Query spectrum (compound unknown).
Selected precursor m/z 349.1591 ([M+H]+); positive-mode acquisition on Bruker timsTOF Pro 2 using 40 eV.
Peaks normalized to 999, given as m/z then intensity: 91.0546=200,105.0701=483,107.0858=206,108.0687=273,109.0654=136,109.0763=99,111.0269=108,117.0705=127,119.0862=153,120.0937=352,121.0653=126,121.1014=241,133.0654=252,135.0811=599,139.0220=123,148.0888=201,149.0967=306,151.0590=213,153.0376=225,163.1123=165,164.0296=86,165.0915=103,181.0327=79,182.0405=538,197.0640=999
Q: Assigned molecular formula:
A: C18H24N2O3S
Q: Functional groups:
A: aniline nitrogen, sulfonamide, benzene ring, pyridine
Q: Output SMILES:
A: CCOc1cc(C)c(C(C)C)cc1S(=O)(=O)Nc1cccc(C)n1
